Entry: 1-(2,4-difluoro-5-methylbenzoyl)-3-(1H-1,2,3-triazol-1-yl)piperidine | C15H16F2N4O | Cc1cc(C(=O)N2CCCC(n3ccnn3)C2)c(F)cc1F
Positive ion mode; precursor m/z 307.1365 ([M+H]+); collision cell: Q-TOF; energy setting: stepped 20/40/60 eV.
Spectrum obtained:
strong (>30%): 155.031 [C8H5F2O+] 238.104 [C13H14F2NO+]
medium (5-30%): 127.036 [C7H5F2+]
weak (<5%): 101.020 107.030 307.136 [C15H17F2N4O+]
